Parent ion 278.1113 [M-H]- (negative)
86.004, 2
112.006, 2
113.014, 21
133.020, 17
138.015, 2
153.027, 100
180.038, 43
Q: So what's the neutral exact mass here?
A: 279.1183
Q: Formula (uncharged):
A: C14H15F2N3O
Q: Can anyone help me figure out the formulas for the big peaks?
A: 180.038 C8H4F2N3-
Q: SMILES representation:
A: OC1CCCC1CNc1cnc2cc(F)c(F)cc2n1
Q: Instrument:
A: Bruker timsTOF Pro 2
Q: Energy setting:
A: 60 eV
Q: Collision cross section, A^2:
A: 161.0
